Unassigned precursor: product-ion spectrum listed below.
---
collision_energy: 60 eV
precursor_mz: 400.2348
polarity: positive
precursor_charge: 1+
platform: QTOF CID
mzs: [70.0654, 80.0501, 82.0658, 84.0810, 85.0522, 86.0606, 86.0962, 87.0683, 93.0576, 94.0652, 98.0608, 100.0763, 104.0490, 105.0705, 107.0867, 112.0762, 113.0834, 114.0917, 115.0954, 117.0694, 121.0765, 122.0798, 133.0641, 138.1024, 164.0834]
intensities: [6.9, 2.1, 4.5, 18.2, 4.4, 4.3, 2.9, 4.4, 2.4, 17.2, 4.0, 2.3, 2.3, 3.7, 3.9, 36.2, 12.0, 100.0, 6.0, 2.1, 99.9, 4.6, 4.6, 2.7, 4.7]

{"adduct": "[M+H]+", "fragments": "164.0834 C8H10N3O+, 133.0641 C9H9O+, 121.0765 C7H9N2+, 114.0917 C6H12NO+, 112.0762 C6H10NO+, 94.0652 C6H8N+, 84.0810 C5H10N+, 70.0654 C4H8N+", "formula": "C21H29N5O3", "smiles": "C(COc1cccc(CNC(=O)NC2CCc3[nH]ncc3C2)c1)N1CCOCC1"}
